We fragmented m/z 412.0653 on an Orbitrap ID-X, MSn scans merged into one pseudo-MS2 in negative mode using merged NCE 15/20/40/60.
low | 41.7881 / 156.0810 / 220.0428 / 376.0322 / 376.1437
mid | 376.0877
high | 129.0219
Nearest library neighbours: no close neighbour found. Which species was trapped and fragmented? [M+Cl]-. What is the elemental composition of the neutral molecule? C18H20ClN3O2S. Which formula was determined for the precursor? C18H20Cl2N3O2S-. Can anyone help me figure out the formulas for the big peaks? 376.0877 C18H19ClN3O2S-, 129.0219 C5H6ClN2-. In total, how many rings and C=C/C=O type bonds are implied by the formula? 10. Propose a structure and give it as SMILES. Cc1ccc2cc(S(=O)(=O)NCCn3nc(C)c(Cl)c3C)ccc2c1. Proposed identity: N-[2-(4-chloro-3,5-dimethyl-1H-pyrazol-1-yl)ethyl]-6-methyl-2-naphthalenesulfonamide.
